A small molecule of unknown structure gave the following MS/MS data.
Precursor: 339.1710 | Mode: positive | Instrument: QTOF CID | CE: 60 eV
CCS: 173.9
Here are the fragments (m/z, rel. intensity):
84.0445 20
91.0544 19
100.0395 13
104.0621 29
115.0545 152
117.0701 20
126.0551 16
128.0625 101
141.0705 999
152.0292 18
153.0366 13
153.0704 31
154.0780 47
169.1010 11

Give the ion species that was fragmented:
[M+H]+
Deduce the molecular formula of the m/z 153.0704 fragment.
C12H9+
Q: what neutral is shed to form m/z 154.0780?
C8H13N2O3
MolecularFormula:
C20H22N2O3
rdbe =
11
In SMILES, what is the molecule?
C1(=O)CCC(=O)N1CCC(=O)NC(C)Cc1ccc2ccccc2c1
Chemical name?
3-(2,5-dioxopyrrolidin-1-yl)-N-[1-(naphthalen-2-yl)propan-2-yl]propanamide
